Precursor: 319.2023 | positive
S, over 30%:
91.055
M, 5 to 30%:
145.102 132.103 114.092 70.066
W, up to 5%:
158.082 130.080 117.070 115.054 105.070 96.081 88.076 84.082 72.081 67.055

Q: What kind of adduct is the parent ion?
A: [M+H]+
Q: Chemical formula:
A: C18H26N2O3
Q: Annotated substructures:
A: alcohol, urea, benzene ring, morpholine
Q: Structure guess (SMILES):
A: C=CCCC(NC(=O)N1CC(C)OC(CO)C1)c1ccccc1
Q: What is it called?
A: 2-(hydroxymethyl)-6-methyl-N-(1-phenylpent-4-en-1-yl)morpholine-4-carboxamide
Q: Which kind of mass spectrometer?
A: Bruker timsTOF Pro 2
Q: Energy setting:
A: 40 eV
Q: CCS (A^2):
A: 176.9
